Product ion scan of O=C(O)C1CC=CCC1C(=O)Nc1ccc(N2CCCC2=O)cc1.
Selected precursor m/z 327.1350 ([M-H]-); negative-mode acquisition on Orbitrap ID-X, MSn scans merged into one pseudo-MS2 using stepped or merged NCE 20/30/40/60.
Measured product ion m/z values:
m/z 283.1446: 100.0 = C17H19N2O2-;
m/z 175.0875: 50.2 = C10H11N2O-;
m/z 41.9984: 21.7 = CNO-;
m/z 107.0503: 14.4 = C7H7O-;
m/z 327.1348: 7.0 = C18H19N2O4-;
m/z 133.0296: 6.8 = C8H5O2-;
m/z 201.0668: 5.8 = C11H9N2O2-;
m/z 151.0397: 5.8 = C8H7O3-;
m/z 67.0188: 4.0 = C4H3O-;
m/z 255.1136: 3.0 = C15H15N2O2-;
m/z 106.0537: 2.8 = C6H6N2-
